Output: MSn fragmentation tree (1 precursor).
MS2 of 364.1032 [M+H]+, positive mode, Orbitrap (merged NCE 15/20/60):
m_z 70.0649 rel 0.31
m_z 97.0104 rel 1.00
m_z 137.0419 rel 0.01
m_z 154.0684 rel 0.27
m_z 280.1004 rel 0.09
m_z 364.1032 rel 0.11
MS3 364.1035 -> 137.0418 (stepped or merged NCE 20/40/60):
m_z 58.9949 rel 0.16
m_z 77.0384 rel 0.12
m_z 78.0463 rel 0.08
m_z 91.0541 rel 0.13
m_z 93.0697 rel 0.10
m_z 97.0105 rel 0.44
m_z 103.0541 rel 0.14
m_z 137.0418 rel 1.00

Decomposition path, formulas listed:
C18H22NO3S2+ -(C10H13NO3S)-> C8H9S+
formula	C18H21NO3S2
smiles	CS(=O)(=O)c1ccc(CCC(=O)N(Cc2ccsc2)C2CC2)cc1
